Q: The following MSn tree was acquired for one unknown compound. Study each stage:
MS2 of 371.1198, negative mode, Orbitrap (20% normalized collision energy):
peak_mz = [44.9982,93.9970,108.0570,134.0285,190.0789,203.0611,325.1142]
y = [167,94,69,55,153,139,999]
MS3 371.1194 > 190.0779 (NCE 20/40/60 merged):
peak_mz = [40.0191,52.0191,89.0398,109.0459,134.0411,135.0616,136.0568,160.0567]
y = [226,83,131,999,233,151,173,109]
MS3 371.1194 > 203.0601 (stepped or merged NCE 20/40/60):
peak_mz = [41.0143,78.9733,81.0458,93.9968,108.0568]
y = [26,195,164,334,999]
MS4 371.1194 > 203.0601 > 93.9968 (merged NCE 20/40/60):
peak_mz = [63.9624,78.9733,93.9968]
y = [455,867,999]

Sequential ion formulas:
C15H20FN4O4S- -(C5H11NO4S)-> C10H9FN3-
C15H20FN4O4S- -(C9H9FO2)-> C6H11N4O2S- -(C5H7N3)-> CH4NO2S-
Which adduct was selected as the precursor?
[M+HCOO]-
Formula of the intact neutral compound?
C14H19FN4O2S
SMILES:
Cc1cc(F)ccc1Cn1cc(C(C)(C)NS(C)(=O)=O)nn1
